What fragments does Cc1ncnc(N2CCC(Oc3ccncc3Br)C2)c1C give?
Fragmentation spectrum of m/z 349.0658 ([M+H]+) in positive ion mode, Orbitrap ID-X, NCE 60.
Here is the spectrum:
strong (>30%): 136.0866 [C7H10N3+] 176.1182 [C10H14N3+]
medium (5-30%): 148.0866 [C8H10N3+]
weak (<5%): 66.0335 [C4H4N+] 70.0648 [C4H8N+] 107.0599 [C6H7N2+] 159.0915 [C10H11N2+] 161.0947 [C9H11N3+] 173.9550 [C5H5BrNO+]
